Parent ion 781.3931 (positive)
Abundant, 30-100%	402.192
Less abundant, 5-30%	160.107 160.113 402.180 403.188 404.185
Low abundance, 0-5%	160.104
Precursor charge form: [2M+Na]+
Calculate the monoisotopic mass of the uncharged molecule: 379.2008
Molecular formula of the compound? C21H25N5O2
Main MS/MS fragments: 160.113 C11H14N+
Connectivity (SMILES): Cc1cnn(Cc2cc(C(=O)N(C)Cc3ccccc3N3CCCC3)no2)c1
State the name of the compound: N-methyl-5-[(4-methyl-1H-pyrazol-1-yl)methyl]-N-{[2-(pyrrolidin-1-yl)phenyl]methyl}-1,2-oxazole-3-carboxamide
Instrument: Bruker timsTOF Pro 2
CE: 40 eV
